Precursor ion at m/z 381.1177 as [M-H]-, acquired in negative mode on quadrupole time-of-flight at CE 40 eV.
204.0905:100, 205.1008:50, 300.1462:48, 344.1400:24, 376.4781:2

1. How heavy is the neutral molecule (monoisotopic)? 382.1253
2. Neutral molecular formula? C17H17F3N4O3
3. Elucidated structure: Cc1noc(-c2ccc(C(=O)NC3CCCN(CC(F)(F)F)C3=O)cc2)n1
